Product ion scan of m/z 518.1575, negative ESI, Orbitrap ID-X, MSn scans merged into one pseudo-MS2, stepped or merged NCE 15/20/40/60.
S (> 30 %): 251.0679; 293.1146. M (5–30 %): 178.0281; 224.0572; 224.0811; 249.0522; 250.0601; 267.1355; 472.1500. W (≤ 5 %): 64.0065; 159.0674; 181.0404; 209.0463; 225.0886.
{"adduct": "[M+HCOO]-", "formula": "C22H19F4N7O", "name": "AD80", "smiles": "CC(C)n1nc(-c2ccc(NC(=O)Nc3cc(C(F)(F)F)ccc3F)cc2)c2c(N)ncnc21"}
